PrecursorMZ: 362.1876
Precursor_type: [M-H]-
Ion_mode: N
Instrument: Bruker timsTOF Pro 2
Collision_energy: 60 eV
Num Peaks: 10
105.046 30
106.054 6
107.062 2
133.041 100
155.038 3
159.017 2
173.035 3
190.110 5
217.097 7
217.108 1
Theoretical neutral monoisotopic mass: 363.1947. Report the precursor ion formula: C22H24N3O2-. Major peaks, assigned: 217.097 C12H13N2O2-; 190.110 C11H14N2O-; 173.035 C9H5N2O2-; 133.041 C7H5N2O-; 106.054 C6H6N2-; 105.046 C6H5N2-. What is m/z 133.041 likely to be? C7H5N2O-. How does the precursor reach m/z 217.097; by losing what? C10H11N. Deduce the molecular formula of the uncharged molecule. C22H25N3O2. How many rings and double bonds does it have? 12. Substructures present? amide, benzene ring, indole. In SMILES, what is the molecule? CC(C)CC(=O)Nc1ccc(NC(=O)Cc2cn(C)c3ccccc23)cc1.
